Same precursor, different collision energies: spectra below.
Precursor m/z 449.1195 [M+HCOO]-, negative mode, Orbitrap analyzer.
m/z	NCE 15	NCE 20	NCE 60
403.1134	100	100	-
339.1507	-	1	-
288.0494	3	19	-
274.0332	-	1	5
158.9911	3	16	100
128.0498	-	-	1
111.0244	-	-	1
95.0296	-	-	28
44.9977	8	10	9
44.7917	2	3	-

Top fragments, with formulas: 403.1134 C20H20FN2O4S-
Identify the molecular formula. C20H21FN2O4S
Propose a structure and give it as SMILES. COCCCNC(=O)Cn1cc(S(=O)(=O)c2ccc(F)cc2)c2ccccc21
